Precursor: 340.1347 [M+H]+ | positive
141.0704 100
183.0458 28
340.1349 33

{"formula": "C20H18FNO3", "precursor_ion": "C20H19FNO3+", "fragments": "183.0458 C9H8FO3+, 141.0704 C11H9+", "smiles": "COc1ccc(F)c(C(=O)NCc2ccc3ccccc3c2)c1OC", "instrument": "Bruker timsTOF Pro 2", "collision_energy": "20 eV", "ccs": "180.4"}
